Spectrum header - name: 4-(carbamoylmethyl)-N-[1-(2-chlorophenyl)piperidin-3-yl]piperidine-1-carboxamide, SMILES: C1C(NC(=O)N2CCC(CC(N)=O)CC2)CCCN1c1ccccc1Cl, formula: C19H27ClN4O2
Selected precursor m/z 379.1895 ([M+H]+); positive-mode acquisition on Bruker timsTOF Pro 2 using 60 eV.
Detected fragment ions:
194.074; 1000 / 138.011; 602 / 166.043; 411 / 140.027; 184 / 82.066; 176 / 152.027; 121 / 111.001; 118 / 130.066; 116 / 126.092; 101 / 153.034; 101 / 158.097; 75 / 81.070; 71
CCS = 188.1
